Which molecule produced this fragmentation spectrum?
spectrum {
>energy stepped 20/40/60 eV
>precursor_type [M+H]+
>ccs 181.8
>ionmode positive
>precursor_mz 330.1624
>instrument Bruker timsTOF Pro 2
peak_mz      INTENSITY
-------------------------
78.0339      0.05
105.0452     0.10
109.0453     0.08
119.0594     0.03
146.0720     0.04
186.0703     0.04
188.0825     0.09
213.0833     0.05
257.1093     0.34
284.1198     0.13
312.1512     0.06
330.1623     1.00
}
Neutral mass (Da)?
329.1540
Can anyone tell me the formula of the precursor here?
C18H21FN3O2+
Deduce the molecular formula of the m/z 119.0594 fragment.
C7H7N2+
Precursor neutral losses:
H2O (water) to 312.1512
Formula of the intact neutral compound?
C18H20FN3O2
What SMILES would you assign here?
CCNC(=O)c1cc(N2CCOC(c3ccc(F)cc3)C2)ccn1
